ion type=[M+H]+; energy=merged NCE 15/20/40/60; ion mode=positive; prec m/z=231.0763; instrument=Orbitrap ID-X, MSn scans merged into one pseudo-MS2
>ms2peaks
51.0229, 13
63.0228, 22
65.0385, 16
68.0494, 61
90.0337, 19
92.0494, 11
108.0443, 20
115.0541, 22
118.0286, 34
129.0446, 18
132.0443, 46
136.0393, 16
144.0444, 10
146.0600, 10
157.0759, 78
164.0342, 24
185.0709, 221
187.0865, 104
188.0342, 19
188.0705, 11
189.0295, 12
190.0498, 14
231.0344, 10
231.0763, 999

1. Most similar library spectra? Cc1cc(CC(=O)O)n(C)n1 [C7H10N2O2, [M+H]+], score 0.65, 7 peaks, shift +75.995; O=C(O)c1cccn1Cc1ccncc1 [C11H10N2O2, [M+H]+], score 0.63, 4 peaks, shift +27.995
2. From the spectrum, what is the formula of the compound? C12H10N2O3
3. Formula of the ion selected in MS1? C12H11N2O3+
4. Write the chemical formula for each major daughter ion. 187.0865 C11H11N2O+, 185.0709 C11H9N2O+, 157.0759 C10H9N2+
5. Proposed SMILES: C1Cc2nc3cc(C(=O)O)ccc3c(=O)n2C1
